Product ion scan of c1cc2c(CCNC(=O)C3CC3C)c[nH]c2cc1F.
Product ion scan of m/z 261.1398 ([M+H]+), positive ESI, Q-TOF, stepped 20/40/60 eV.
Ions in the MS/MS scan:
msms <- data.frame(mass = c(162.0723, 83.0503, 115.0552, 161.0643, 135.0559, 179.0987, 244.1138, 133.0457, 142.0658, 109.0453, 145.0457, 146.0457, 261.1402),
  abundance = c(1000, 139, 128, 111, 100, 61, 57, 49, 43, 36, 28, 21, 21),
  ann = c("C10H9FN+", "C5H7O+", NA, "C10H8FN+", NA, "C10H12FN2+", "C15H15FNO+", "C9H6F+", NA, "C7H6F+", "C10H6F+", NA, "C15H18FN2O+"))
